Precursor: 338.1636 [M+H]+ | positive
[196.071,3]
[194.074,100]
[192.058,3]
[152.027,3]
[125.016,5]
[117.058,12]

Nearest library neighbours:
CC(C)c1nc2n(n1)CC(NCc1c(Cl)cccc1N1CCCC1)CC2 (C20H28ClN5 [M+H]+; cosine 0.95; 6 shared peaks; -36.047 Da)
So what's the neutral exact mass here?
337.1557
MolecularFormula:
C17H24ClN3O2
Which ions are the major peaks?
194.074 C11H13ClN+; 152.027 C8H7ClN+; 125.016 C7H6Cl+; 117.058 C8H7N+
Proposed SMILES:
C(c1c(Cl)cccc1N1CCCC1)N1CC(OC)CC1C(N)=O
Which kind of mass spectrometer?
Bruker timsTOF Pro 2
Energy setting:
stepped 20/40/60 eV
CCS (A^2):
170.5
